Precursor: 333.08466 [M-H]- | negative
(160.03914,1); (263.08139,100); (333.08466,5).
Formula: C17H13F3N2O2
Precursor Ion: C17H12F3N2O2-
Smiles: N#Cc1cccc(C(=O)NCC(O)(c2ccccc2)C(F)(F)F)c1
Instrument: Orbitrap ID-X
Collision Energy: NCE 15
